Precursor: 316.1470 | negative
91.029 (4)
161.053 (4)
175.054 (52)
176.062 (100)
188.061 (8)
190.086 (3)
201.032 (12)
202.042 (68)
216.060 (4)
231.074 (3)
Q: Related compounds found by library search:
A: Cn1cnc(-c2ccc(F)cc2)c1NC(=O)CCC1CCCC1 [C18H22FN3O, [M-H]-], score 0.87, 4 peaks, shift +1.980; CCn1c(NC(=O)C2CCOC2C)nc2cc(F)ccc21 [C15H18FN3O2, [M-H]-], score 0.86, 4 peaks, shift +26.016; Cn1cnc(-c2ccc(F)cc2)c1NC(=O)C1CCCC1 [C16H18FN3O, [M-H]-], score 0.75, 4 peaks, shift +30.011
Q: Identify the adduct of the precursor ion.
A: [M-H]-
Q: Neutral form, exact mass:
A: 317.1540
Q: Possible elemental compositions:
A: C17H20FN3O2 (+1.0 ppm), C10H25F2N5S2 (+7.4 ppm), C15H19F4N3 (+8.7 ppm); 29 CHNOPSFCl formulas within 10 ppm
Q: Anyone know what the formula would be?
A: C17H20FN3O2
Q: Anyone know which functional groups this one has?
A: amide, benzene ring, imidazole, aryl fluoride
Q: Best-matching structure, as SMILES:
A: Cn1cnc(-c2ccc(F)cc2)c1NC(=O)CCC1CCCO1
Q: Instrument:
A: Bruker timsTOF Pro 2
Q: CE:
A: 60 eV
Q: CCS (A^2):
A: 175.8
